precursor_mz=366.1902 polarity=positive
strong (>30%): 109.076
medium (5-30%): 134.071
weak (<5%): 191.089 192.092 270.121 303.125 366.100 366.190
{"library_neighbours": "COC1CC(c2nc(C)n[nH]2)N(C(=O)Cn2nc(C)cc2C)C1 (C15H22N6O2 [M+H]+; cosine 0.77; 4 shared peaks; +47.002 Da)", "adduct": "[M+H]+", "formula": "C18H22F3N5", "smiles": "Cc1nn(C)cc1CN1CCC2CN(c3ccc(C(F)(F)F)cn3)CC21", "instrument": "Orbitrap ID-X", "collision_energy": "NCE 20%"}
